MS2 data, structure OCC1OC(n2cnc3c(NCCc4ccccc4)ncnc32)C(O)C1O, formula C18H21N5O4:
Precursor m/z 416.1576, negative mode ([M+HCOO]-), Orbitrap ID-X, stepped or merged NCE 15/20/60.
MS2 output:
(238.1092,100) [C13H12N5-] (134.0468,89) [C5H4N5-] (44.9977,30) (370.1515,22) [C18H20N5O4-]
